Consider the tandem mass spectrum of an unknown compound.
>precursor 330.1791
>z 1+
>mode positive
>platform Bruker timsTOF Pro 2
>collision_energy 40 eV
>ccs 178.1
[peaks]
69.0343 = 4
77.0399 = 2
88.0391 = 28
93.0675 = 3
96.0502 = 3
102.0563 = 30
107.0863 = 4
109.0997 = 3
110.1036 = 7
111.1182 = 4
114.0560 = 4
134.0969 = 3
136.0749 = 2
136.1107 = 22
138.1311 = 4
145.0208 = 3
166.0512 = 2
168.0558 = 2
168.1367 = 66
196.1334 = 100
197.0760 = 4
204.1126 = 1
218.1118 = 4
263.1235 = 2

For [M+Na]+ the neutral molecule weighs 330.1791 - 22.9892 = 307.1899.
My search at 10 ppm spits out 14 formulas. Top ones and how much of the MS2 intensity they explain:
C16H25N3O3 +0.9 ppm, 92%
C13H26FN3O4 -2.8 ppm, 88%
C10H26N7O2P +4.3 ppm, 91%
C14H30NO4P -4.4 ppm, 87%
C9H22FN9O2 +6.0 ppm, 93%
Candidate C16H25N3O3 preferred (+0.9 ppm, RDBE 6); candidates such as C9H22FN9O2 achieve the same coverage only with more heteroatom kinds.
Main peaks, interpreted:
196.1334 C11H18NO2+, loss of C5H7N2NaO
136.1107 C7H15NNa+, loss of C9H10N2O3
134.0969 C9H12N+, loss of C7H13N2NaO3
114.0560 C5H8NO2+, loss of C11H17N2NaO
111.1182 C8H15+, loss of C8H10N3NaO3
107.0863 C8H11+, loss of C8H14N3NaO3
102.0563 C4H8NO2+, loss of C12H17N2NaO
88.0391 C3H6NO2+, loss of C13H19N2NaO
69.0343 C4H5O+, loss of C12H20N3NaO2
Fragment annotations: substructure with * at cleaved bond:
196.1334 *CN1C(C(=O)OC)CC2CCCCC21
134.0969 *CN1C(*)CC2CCCCC21
Final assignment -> methyl 1-[(3-propyl-1,2,4-oxadiazol-5-yl)methyl]-octahydro-1H-indole-2-carboxylate, C16H25N3O3, CCCc1noc(CN2C(C(=O)OC)CC3CCCCC32)n1
